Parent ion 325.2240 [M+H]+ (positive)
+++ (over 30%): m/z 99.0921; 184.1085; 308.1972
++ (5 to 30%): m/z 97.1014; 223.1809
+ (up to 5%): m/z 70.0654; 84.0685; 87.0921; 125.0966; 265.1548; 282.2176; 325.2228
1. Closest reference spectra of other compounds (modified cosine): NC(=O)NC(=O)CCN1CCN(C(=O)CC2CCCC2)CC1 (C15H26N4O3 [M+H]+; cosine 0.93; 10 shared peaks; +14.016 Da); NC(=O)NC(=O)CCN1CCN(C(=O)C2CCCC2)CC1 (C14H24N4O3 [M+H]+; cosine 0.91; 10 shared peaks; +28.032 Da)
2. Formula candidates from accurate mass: C16H28N4O3 (+1.8 ppm), C15H33ClN2O3 (-3.8 ppm), C16H28F4N2 (-6.6 ppm); 16 CHNOPSFCl formulas within 10 ppm
3. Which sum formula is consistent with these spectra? C16H28N4O3
4. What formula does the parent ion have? C16H29N4O3+
5. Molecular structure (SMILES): NC(=O)NC(=O)CCN1CCN(C(=O)CC2CCCCC2)CC1
6. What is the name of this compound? {3-[4-(2-cyclohexylacetyl)piperazin-1-yl]propanoyl}urea
7. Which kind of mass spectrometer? Bruker timsTOF Pro 2
8. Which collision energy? stepped 20/40/60 eV
9. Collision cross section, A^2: 190.4
